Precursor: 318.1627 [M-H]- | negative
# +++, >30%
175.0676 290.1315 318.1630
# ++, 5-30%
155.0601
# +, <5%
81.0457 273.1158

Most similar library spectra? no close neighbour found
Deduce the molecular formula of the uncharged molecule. C17H22FN3O2
Q: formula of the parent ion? C17H21FN3O2-
Molecule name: 2-ethoxy-N-{[3-fluoro-4-(2-methyl-1H-imidazol-1-yl)phenyl]methyl}butanamide
Q: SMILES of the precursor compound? CCOC(CC)C(=O)NCc1ccc(-n2ccnc2C)c(F)c1
Instrument: Bruker timsTOF Pro 2
CE: 20/40/60 eV combined
Collision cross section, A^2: 182.8
